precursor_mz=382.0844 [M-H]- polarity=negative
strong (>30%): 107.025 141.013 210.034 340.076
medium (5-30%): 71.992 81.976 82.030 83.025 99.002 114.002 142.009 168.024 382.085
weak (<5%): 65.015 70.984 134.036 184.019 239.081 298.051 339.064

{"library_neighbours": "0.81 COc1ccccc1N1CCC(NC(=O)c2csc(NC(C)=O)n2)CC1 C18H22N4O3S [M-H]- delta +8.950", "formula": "C17H16F3N3O2S", "fragments": "340.076 C15H13F3N3OS-; 210.034 C8H8N3O2S-; 141.013 C5H5N2OS-", "smiles": "CC(=O)Nc1nc(C(=O)NC2CC(c3ccc(C(F)(F)F)cc3)C2)cs1", "instrument": "Bruker timsTOF Pro 2", "collision_energy": "40 eV", "ccs": "199.4"}
